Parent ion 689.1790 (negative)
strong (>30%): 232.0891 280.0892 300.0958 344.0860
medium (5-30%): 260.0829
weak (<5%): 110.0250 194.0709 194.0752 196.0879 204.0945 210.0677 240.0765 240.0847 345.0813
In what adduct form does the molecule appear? [2M-H]-. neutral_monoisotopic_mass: 345.0936. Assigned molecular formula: C14H14F3N3O4. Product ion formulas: 344.0860 C14H13F3N3O4-. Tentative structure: Cc1nn(C)c(C)c1C(NC(=O)c1cc(C(=O)O)co1)C(F)(F)F. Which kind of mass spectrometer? Bruker timsTOF Pro 2. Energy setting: 40 eV. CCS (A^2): 260.5.
